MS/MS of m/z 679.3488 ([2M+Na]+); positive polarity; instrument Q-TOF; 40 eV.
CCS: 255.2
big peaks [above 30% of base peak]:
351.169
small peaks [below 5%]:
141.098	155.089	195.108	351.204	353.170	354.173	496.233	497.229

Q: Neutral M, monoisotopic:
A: 328.1787
Q: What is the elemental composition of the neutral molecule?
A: C19H24N2O3
Q: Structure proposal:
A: COCC1(C(N)=O)CCCN1Cc1ccc2cc(OC)ccc2c1
